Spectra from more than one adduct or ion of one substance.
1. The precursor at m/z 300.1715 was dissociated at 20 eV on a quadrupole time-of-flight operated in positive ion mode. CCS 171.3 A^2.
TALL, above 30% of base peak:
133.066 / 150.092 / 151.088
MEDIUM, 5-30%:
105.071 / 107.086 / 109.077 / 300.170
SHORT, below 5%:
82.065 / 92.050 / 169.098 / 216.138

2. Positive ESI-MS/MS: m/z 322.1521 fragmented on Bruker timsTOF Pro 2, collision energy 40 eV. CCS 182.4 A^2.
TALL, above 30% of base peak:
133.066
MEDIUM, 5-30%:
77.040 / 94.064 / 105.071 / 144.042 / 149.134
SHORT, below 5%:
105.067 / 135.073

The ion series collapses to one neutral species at 299.1642 from 300.1715 as [M+H]+, 299.1629 from 322.1521 as [M+Na]+.
Question: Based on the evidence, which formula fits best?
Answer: C17H21N3O2
Question: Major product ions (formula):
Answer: from the [M+Na]+ precursor, 144.042 C7H7NNaO+; 133.066 C9H9O+; 105.071 C8H9+; 94.064 C6H8N+; 77.040 C6H5+
Question: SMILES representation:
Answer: C(C)(NC(=O)c1cc(C)ccc1C)(c1noc(C)n1)C1CC1
